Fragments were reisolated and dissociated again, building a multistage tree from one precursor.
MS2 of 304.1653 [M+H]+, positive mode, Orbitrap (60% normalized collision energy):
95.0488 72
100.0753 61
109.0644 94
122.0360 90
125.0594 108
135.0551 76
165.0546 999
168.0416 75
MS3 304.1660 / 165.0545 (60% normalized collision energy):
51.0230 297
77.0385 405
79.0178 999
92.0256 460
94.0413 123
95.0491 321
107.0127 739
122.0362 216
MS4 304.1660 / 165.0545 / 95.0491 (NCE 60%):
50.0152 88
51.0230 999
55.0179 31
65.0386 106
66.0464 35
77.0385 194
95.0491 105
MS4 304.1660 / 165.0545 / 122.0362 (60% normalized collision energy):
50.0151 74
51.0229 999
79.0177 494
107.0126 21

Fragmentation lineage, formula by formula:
C16H22N3O3+, minus C7H13N3 gives C9H9O3+, minus C3H2O2 gives C6H7O+
C16H22N3O3+, minus C7H13N3 gives C9H9O3+, minus C2H3O gives C7H6O2+
Formula: C16H21N3O3. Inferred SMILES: COc1ccc(OC)c(C(=O)Nc2cc(C)nn2C(C)C)c1.
